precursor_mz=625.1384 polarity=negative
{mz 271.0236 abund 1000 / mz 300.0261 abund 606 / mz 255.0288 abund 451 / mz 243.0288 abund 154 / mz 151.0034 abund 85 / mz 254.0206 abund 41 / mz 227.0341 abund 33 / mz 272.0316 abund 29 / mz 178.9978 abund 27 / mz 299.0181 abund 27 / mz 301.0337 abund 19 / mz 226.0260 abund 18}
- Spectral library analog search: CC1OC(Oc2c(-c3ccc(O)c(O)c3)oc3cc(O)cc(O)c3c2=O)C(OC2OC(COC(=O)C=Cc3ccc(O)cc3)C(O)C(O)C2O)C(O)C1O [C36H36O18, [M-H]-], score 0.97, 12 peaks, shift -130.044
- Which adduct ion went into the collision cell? [M-H]-
- Formula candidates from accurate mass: C35H31ClN2O3S2 (-1.3 ppm), C25H32Cl2F4N6S2 (+2.2 ppm), C32H32ClFN2O4S2 (-3.1 ppm), C27H30O17 (-4.2 ppm), C21H29ClF2N8O8S (-4.6 ppm); 558 CHNOPSFCl formulas within 5 ppm
- From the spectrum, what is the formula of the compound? C27H30O17
- State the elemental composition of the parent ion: C27H29O17-
- Note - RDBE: 13
- So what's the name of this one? Baimaside
- What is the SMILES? O=c1c(OC2OC(CO)C(O)C(O)C2OC2OC(CO)C(O)C(O)C2O)c(-c2ccc(O)c(O)c2)oc2cc(O)cc(O)c12
- Which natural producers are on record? Equisetum arvense, Warburgia stuhlmannii, Thevetia peruviana and others
- MS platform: Orbitrap ID-X
- Energy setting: NCE 60
